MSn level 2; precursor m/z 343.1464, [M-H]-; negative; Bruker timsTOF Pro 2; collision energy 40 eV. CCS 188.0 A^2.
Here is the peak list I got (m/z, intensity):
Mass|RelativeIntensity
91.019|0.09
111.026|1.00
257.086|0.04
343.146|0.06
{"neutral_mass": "344.1536", "formula": "C19H21FN2O3", "smiles": "Cc1ccc(CN2CCOCC2)cc1NC(=O)c1c(O)cccc1F"}
